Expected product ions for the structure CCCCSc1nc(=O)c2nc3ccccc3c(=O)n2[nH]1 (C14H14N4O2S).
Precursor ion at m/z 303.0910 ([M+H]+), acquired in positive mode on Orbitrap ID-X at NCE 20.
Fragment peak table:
#m/z	I	annotation
303.0915	100.0	C14H15N4O2S+
215.0566	42.1	C10H7N4O2+
247.0286	13.9	C10H7N4O2S+
147.0552	6.7
163.0502	6.7
55.0541	6.1	C4H7+
